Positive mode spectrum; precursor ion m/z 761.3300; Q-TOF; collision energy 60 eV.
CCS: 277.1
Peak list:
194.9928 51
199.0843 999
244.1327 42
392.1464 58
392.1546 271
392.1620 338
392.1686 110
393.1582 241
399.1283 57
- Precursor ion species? [2M+Na]+
- Neutral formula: C20H23N3O4
- Precursor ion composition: C40H46N6NaO8+
- Does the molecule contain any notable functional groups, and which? ester, amide, lactam, methoxy, benzene ring
- Can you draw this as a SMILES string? Cc1c(C(=O)Nc2ccc(N3CCCC3=O)cc2)[nH]c(CC)c1C(=O)OC
